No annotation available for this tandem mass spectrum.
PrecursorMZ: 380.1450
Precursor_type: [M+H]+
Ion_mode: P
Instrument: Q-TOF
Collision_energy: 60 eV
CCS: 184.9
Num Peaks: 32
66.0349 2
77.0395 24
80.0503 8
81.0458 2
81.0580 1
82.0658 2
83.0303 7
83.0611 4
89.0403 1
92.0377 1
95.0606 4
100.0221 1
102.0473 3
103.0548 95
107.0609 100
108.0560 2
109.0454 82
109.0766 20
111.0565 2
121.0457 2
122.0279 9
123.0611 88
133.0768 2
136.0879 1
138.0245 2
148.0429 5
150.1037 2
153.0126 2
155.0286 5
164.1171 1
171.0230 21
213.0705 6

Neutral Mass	379.1366
Precursor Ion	C18H23FN3O3S+
Fragments	123.0611 C8H8F+; 122.0279 C3H8NO2S+; 109.0766 C6H9N2+; 109.0454 C7H6F+; 107.0609 C6H7N2+
Diagnostic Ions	109.0454 = fluorobenzyl
Formula	C18H22FN3O3S
Smiles	Cn1cc(C2CS(=O)(=O)CCCN2C(=O)CCc2ccccc2F)cn1
